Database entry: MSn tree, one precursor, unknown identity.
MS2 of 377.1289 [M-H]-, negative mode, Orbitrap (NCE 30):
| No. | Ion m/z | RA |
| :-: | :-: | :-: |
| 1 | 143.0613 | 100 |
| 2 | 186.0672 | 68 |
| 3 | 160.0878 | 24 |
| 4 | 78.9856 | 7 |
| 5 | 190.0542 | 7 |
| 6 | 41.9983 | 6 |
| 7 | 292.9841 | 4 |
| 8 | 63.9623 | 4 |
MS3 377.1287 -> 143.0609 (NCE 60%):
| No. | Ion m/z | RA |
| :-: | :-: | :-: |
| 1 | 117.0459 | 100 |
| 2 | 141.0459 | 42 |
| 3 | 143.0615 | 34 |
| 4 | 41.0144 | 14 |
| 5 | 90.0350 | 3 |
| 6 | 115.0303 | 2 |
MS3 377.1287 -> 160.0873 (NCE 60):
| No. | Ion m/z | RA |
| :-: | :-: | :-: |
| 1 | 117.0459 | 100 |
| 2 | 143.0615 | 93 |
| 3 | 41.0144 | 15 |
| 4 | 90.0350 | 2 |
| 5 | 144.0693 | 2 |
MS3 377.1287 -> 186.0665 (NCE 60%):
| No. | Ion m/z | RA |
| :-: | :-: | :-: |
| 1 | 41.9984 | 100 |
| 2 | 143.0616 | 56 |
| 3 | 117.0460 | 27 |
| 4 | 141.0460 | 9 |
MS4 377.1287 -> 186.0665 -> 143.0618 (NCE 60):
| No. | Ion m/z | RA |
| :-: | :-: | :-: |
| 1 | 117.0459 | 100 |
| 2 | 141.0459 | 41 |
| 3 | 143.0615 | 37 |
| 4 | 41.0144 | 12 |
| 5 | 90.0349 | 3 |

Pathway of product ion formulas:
C17H21N4O4S- -(C8H11NO4S)-> C9H10N3-
C17H21N4O4S- -(C7H13NO3S)-> C10H8N3O- -(CHNO)-> C9H7N2-
FORMULA	C17H22N4O4S
SMILES	CC(NC(=O)N1CCOC2(CCS(=O)(=O)C2)C1)c1nc2ccccc2[nH]1
